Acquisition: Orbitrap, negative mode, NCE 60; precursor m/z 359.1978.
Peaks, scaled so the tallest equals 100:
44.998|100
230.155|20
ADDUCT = [M+HCOO]-
FORMULA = C19H26N2O2
SMILES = O=C(CCC1CCCC1)Nc1ccc(CC(=O)NC2CC2)cc1
